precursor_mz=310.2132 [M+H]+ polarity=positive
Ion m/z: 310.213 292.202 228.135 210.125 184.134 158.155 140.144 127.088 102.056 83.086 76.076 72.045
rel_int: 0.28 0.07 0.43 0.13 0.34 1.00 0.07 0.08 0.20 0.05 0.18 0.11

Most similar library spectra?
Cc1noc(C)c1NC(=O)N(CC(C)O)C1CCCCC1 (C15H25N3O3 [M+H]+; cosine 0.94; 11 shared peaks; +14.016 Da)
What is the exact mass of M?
309.2052
Give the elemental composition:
C16H27N3O3
Formula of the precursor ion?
C16H28N3O3+
Any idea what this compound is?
1-cyclohexyl-3-(3-ethyl-5-methyl-1,2-oxazol-4-yl)-1-(2-hydroxypropyl)urea
Report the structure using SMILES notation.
CCc1noc(C)c1NC(=O)N(CC(C)O)C1CCCCC1
MS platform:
Bruker timsTOF Pro 2
Collision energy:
20 eV
Collision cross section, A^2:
177.5
